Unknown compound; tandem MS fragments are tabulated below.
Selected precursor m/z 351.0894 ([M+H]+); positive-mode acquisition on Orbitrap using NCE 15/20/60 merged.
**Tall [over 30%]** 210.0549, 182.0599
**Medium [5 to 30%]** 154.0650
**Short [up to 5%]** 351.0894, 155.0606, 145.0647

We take [M+H]+, so the intact neutral weighs 351.0894 - 1.0073 = 350.0821 Da.
Mass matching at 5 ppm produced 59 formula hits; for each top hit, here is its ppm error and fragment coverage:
C20H15ClN2O2 -0.2 ppm, 100%
C19H15N2O3P +0.3 ppm, 100%
C15H12F2N4O4 -1.5 ppm, 100%
C15H16Cl2N6 +2.2 ppm, 100%
In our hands C20H15ClN2O2 and C15H16Cl2N6 covered the product ions equally; we went with C20H15ClN2O2 (-0.2 ppm, RDBE 14).
Going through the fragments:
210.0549 C13H8NO2+, loss of C7H8ClN
182.0599 C12H8NO+, loss of C8H8ClNO
154.0650 C11H8N+, loss of C9H8ClNO2
Pieces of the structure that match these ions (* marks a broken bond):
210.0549 *C(=O)CN1C(=O)c2cccc3cccc1c23
182.0599 *CN1C(=O)c2cccc3cccc1c23
Identified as N-(4-chloro-2-methylphenyl)-2-(2-oxobenzo[cd]indol-1(2H)-yl)acetamide (C20H15ClN2O2); SMILES: Cc1cc(Cl)ccc1NC(=O)CN1C(=O)c2cccc3cccc1c23
